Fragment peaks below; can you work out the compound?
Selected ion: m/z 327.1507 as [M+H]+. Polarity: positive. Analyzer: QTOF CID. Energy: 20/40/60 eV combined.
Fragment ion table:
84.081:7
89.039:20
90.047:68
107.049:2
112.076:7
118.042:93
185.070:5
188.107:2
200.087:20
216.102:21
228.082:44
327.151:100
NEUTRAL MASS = 326.1431
PRECURSOR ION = C19H20FN2O2+
FRAGMENTS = 228.082 C14H11FNO+; 216.102 C13H14NO2+; 200.087 C13H11FN+; 185.070 C11H9N2O+; 112.076 C6H10NO+; 89.039 C7H5+; 84.081 C5H10N+
DIAGNOSTIC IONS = 84.081 = tetrahydropyridinium (piperidine type)
FORMULA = C19H19FN2O2
RDBE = 11
GROUPS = amide, lactam, benzene ring, aryl fluoride
SMILES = O=C(Nc1ccc(F)cc1)c1ccc(CN2CCCCC2=O)cc1
